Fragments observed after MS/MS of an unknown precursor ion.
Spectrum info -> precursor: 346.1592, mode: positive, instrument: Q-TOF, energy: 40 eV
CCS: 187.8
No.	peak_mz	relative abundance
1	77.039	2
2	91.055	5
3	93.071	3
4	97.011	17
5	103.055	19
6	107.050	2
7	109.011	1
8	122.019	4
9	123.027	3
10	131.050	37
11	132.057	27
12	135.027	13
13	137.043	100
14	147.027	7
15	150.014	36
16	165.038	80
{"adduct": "[M+H]+", "formula": "C18H23N3O2S", "smiles": "Cc1ccsc1C1CC1C(=O)NC(c1nc(C2CC2)no1)C(C)C", "name": "N-[1-(3-cyclopropyl-1,2,4-oxadiazol-5-yl)-2-methylpropyl]-2-(3-methylthiophen-2-yl)cyclopropane-1-carboxamide"}
